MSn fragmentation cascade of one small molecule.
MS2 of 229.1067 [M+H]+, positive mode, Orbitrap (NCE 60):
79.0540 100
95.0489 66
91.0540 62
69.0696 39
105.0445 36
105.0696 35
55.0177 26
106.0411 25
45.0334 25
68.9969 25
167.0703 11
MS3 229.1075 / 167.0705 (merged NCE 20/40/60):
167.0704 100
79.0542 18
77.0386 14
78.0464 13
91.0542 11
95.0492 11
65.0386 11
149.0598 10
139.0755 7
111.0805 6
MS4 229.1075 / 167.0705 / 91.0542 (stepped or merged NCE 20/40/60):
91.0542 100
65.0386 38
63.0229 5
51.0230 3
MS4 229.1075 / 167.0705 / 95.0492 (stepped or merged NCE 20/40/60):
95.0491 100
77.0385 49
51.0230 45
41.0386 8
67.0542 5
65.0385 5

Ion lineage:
C11H17O5+, minus C2H6O2 gives C9H11O3+, minus C3H4O2 gives C6H7O+
1. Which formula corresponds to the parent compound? C11H16O5
2. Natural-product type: Polyketides / Cyclic polyketides / 2-pyrone derivatives
3. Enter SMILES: C(C)(c1oc(=O)cc(OC)c1CO)C(C)O
4. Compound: (7S,8R)-(-)-Chlamydospordiol
